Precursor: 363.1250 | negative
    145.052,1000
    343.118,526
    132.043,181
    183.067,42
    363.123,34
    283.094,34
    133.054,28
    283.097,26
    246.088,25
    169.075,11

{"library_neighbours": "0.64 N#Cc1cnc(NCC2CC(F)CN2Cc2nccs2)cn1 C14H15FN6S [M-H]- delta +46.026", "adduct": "[M-H]-", "neutral_mass": "364.1311", "formula": "C18H16F4N4", "neutral_losses": "FH (hydrogen fluoride) to 343.118", "groups": "benzene ring; piperidine; pyrimidine; trifluoromethyl", "smiles": "FC(F)(F)c1ccccc1C1(F)CCN(c2ncnc3[nH]ccc23)CC1", "instrument": "Bruker timsTOF Pro 2", "collision_energy": "40 eV", "ccs": "180.7"}
